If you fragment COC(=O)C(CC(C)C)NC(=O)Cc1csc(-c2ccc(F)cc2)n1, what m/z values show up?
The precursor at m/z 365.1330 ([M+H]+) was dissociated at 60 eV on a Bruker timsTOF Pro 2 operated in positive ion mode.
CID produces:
m/z|relative abundance
70.9951|1.00
192.0286|0.73
122.0406|0.61
86.0966|0.27
165.0172|0.11
220.0229|0.07
194.0280|0.06
72.9907|0.06
CCS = 190.3
